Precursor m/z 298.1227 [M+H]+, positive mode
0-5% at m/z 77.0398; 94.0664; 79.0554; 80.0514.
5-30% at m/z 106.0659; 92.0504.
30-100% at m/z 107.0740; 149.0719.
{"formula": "C13H19N3O3S", "fragments": "149.0719 C8H9N2O+, 107.0740 C7H9N+, 106.0659 C7H8N+, 92.0504 C6H6N+, 77.0398 C6H5+", "smiles": "Cc1ccc(CNC(=O)N(C)C2CCS(=O)(=O)C2)cn1", "name": "3-(1,1-dioxo-1lambda6-thiolan-3-yl)-3-methyl-1-[(6-methylpyridin-3-yl)methyl]urea", "instrument": "Bruker timsTOF Pro 2", "collision_energy": "60 eV", "ccs": "164.1"}
